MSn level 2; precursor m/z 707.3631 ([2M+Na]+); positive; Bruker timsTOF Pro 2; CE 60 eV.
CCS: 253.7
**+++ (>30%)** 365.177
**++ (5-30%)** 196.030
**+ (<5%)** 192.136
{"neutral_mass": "342.1867", "formula": "C16H24F2N4O2", "fragments": "196.030 C6H5F2N3NaO+", "smiles": "O=C(Nc1ccn(CC(F)F)n1)N1CCCC(C2CCOCC2)C1"}
